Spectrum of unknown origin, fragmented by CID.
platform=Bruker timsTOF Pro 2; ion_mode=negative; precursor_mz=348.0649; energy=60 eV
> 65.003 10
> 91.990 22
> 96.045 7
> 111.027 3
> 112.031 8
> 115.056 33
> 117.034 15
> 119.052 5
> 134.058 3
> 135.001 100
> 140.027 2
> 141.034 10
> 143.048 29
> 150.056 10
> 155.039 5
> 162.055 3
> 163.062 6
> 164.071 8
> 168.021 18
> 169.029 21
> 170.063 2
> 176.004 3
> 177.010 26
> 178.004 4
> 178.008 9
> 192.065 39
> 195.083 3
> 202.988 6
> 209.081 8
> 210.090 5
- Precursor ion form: [M-H]-
- Candidate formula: C17H16ClNO5
- Top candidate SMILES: O=C(NC1(C(=O)O)CCOCC1)c1ccc(-c2ccccc2Cl)o1
